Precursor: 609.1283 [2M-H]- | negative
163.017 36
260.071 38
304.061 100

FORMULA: C13H11F4NO3
PRECURSOR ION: C26H21F8N2O6-
FRAGMENTS: 304.061 C13H10F4NO3-; 260.071 C12H10F4NO-; 163.017 C7H3F4-
SMILES: c1(F)cc(C(=O)N2CCC(C(=O)O)C2)cc(C(F)(F)F)c1
INSTRUMENT: Bruker timsTOF Pro 2
COLLISION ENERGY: 20/40/60 eV combined
CCS: 230.1
